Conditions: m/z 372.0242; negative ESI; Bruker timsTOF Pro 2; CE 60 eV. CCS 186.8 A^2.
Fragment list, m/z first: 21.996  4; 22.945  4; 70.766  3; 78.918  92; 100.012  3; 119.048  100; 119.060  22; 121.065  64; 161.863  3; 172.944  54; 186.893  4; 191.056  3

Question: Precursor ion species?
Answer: [M-H]-
Question: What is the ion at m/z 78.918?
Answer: Br-
Question: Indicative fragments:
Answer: 78.918 = bromide
Question: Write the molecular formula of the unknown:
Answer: C15H17BrFNO4
Question: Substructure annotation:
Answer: carboxylic acid; amide; benzene ring; aryl fluoride; aryl bromide
Question: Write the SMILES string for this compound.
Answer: O=C(O)CCN(C(=O)c1ccc(Br)c(F)c1)C1CCOCC1
